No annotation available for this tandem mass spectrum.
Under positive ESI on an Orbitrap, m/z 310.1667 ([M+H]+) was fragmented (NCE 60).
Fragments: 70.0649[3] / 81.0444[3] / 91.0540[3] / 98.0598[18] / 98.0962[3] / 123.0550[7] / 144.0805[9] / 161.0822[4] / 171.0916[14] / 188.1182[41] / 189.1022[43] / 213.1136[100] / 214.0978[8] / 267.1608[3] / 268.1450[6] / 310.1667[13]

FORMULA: C17H19N5O
SMILES: Cc1cc(C)cc2c(C)nc(Nc3nc(=O)c(C)c(C)[nH]3)nc12
